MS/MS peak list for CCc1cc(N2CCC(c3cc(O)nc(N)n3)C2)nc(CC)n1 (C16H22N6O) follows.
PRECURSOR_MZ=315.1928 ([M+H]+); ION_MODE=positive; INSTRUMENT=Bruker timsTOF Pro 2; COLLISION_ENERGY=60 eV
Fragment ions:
>30%: m/z 121.076 [C7H9N2+] / 122.061 / 135.093 [C8H11N2+] / 152.118 [C8H14N3+] / 164.119 [C9H14N3+] / 228.150 / 230.166 / 231.163
CCS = 181.1
